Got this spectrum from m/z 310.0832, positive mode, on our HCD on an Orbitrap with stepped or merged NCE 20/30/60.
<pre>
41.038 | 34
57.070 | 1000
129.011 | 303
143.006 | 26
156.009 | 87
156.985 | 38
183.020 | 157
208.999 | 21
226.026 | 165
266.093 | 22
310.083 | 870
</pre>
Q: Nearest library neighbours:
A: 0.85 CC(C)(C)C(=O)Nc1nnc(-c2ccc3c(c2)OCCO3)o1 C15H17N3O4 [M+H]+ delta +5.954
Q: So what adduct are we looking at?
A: [M+H]+
Q: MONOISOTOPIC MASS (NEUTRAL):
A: 309.0759
Q: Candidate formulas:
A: C11H14F3N3O2S (+0.1 ppm), C10H16ClF4NO3 (+1.4 ppm), C8H13ClFN7O3 (+2.2 ppm), C14H13F2N3OS (+3.8 ppm); 25 CHNOPSFCl formulas within 5 ppm
Q: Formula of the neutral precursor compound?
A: C11H14F3N3O2S
Q: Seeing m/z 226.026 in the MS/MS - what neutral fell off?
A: C5H8O
Q: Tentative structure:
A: CC(C)(C)C(=O)NC1(C(F)(F)F)N=C2SCCN2C1=O
Q: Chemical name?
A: 2,2-dimethyl-N-[5-oxo-6-(trifluoromethyl)-2,3,5,6-tetrahydroimidazo[2,1-b][1,3]thiazol-6-yl]propanamide
